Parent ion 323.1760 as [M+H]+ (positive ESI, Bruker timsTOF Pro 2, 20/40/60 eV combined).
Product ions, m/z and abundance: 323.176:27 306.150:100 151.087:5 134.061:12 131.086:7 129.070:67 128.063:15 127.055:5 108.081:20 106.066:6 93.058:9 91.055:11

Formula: C20H22N2O2. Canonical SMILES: Cc1c(NC(=O)CC2CCc3ccccc3C2)cccc1C(N)=O.
